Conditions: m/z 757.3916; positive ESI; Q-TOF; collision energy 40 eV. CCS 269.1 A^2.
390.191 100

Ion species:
[2M+Na]+
Chemical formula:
C20H25N5O2
